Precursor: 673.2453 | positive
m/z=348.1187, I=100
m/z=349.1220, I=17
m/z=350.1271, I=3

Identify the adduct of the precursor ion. [2M+Na]+. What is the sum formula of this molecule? C15H15N7O2. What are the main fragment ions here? 348.1187 C15H15N7NaO2+. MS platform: Bruker timsTOF Pro 2. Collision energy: 20 eV. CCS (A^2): 262.3.
